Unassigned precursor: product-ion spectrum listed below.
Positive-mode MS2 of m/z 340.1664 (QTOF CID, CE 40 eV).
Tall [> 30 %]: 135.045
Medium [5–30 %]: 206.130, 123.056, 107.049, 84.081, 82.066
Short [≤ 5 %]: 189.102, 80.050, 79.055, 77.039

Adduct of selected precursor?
[M+H]+
Monoisotopic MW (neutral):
339.1583
Composition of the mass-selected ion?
C19H22N3O3+
Which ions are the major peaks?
206.130 C11H16N3O+, 135.045 C8H7O2+, 84.081 C5H10N+
Peak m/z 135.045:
C8H7O2+
Interpret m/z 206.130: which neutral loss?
C8H6O2
Do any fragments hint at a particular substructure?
84.081 = tetrahydropyridinium (piperidine type); 77.039 = phenyl
What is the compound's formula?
C19H21N3O3
Double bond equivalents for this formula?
11
List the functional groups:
amide, phenol, benzene ring, pyridine, piperidine
Report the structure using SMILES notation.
Cc1ccc(C(=O)N2CCC(NC(=O)c3ccncc3)CC2)c(O)c1
What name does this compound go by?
N-[1-(2-hydroxy-4-methylbenzoyl)piperidin-4-yl]pyridine-4-carboxamide
